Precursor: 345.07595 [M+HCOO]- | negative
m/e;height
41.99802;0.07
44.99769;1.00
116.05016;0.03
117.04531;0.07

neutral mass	300.0778
candidate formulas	C15H13ClN4O (-0.1 ppm), C14H13N4O2P (+0.4 ppm), C12H16N2O5S (-0.8 ppm), C10H10F2N6O3 (-1.7 ppm); 26 CHNOPSFCl formulas within 5 ppm
formula	C15H13ClN4O
rdbe	11
smiles	Cn1nnc2cc(CNC(=O)c3cccc(Cl)c3)ccc21
name	3-CHLORO-N-[(1-METHYL-1H-1,2,3-BENZOTRIAZOL-5-YL)METHYL]BENZAMIDE
instrument	Orbitrap ID-X
collision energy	NCE 60
